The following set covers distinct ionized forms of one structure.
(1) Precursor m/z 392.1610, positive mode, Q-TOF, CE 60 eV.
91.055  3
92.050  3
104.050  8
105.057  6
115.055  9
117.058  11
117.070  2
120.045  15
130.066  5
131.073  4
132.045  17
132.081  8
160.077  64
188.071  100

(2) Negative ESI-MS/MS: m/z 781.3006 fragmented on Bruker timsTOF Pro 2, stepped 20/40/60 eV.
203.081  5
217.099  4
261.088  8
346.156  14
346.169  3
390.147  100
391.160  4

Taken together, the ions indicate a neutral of 391.1537 from 392.1610 as [M+H]+; 391.1539 from 781.3006 as [2M-H]-.
Formula	C22H21N3O4
Fragments	from the [2M-H]- precursor, 390.147 C22H20N3O4-; 346.156 C21H20N3O2-; 261.088 C13H13N2O4-; 217.099 C12H13N2O2-; 203.081 C11H11N2O2-
Smiles	O=C(NC(Cc1c[nH]c2ccccc12)C(=O)O)c1ccc(N2CCCC2=O)cc1
